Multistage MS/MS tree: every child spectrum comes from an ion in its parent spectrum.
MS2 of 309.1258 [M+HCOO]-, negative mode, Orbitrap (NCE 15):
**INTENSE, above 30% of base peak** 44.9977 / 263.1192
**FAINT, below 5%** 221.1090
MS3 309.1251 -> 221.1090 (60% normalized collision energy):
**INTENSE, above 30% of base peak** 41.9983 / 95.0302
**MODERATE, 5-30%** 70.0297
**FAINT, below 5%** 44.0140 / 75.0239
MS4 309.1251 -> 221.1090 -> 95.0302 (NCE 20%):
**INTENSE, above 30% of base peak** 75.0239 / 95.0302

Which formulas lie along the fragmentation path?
C15H18FN2O4- -(C3H4O3)-> C12H14FN2O- -(C6H10N2O)-> C6H4F-
{"formula": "C14H17FN2O2", "smiles": "CC(=O)N1CCC(NC(=O)c2ccc(F)cc2)CC1"}
